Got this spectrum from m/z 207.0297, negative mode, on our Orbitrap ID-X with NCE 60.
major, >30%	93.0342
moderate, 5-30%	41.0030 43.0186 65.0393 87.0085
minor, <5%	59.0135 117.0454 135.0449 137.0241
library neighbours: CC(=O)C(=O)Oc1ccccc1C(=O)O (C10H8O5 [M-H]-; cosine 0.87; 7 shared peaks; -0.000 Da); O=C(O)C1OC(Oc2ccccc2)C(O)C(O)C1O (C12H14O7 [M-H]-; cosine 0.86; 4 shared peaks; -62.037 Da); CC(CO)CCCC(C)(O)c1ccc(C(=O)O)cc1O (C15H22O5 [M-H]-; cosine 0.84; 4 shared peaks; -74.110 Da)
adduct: [M-H]-
neutral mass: 208.0372
formula: C10H8O5
rdbe: 7
np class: Shikimates and Phenylpropanoids; Phenolic acids (C6-C1); Simple phenolic acids
name: 3-[(1-Carboxyvinyl)oxy]benzoic acid
smiles: C=C(Oc1cccc(C(=O)O)c1)C(=O)O
main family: Streptomycetaceae
